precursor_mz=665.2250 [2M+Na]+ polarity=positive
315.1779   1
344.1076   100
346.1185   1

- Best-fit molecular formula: C17H17F2NO3
- Instrument: Bruker timsTOF Pro 2
- Which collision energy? 40 eV
- Collision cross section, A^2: 240.4
